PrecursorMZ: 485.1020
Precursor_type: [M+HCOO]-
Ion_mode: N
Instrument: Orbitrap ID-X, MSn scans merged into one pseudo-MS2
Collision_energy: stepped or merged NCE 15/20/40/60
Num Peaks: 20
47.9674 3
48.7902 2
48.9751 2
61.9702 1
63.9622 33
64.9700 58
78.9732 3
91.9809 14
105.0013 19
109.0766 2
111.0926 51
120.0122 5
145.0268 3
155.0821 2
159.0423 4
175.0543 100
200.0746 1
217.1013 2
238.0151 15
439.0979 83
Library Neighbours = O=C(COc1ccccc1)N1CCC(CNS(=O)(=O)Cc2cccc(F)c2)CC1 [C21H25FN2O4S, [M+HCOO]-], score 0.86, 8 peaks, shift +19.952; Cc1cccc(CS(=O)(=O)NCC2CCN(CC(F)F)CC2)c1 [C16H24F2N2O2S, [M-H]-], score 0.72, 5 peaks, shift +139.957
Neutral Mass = 440.1051
Formula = C17H23F3N2O4S2
Fragments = 439.0979 C17H22F3N2O4S2-; 175.0543 C6H11N2O2S-; 111.0926 C6H11N2-; 64.9700 HO2S-; 63.9622 O2S-
Smiles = C(NS(=O)(=O)Cc1ccc(C(F)(F)F)cc1)C1CCN(S(=O)(=O)C2CC2)CC1
